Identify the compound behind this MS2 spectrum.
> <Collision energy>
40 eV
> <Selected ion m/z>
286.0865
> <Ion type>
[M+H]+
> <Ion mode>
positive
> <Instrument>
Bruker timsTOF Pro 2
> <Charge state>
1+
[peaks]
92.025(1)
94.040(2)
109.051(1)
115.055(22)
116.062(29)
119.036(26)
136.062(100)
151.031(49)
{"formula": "C14H12ClN5", "smiles": "Clc1cccc2c1CCC2Nc1ncnc2nc[nH]c12"}
